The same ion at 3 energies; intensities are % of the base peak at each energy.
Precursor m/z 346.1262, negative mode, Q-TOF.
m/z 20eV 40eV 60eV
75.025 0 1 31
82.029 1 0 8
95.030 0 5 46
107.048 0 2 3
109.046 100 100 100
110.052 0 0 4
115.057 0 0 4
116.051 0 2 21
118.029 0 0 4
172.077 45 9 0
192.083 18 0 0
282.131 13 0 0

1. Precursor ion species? [M-H]-
2. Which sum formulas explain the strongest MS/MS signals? 192.083 C11H11FNO-; 172.077 C11H10NO-; 116.051 C8H6N-; 109.046 C7H6F-; 95.030 C6H4F-; 75.025 C6H3-
3. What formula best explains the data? C19H19F2NO3
4. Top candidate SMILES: O=C(O)C(c1ccccc1F)N1CCC(O)(Cc2ccc(F)cc2)C1
